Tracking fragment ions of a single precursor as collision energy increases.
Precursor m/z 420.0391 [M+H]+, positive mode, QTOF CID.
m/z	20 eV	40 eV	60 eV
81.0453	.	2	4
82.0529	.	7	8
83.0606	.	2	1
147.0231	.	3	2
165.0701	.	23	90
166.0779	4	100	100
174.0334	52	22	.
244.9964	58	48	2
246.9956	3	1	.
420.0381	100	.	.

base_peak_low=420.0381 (C18H19BrN3O2S+); base_peak_high=166.0779 (C13H10+)
FRAGMENTS: 244.9964 C13H10Br+, 174.0334 C5H8N3O2S+, 166.0779 C13H10+, 165.0701 C13H9+
FORMULA: C18H18BrN3O2S
SMILES: CN(C(c1ccccc1)c1ccccc1Br)S(=O)(=O)c1ccnn1C
